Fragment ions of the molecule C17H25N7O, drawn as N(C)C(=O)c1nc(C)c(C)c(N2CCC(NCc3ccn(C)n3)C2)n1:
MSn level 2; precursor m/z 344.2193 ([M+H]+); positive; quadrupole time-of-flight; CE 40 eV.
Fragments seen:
# +++ above 30% of base peak
95.0609 [C5H7N2+]
# ++ 5-30%
174.1039 [C10H12N3+], 175.1016, 187.0990 [C10H11N4+], 205.1094 [C10H13N4O+], 215.1304 [C12H15N4+], 221.1313, 233.1410 [C12H17N4O+]
CCS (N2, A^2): 185.0
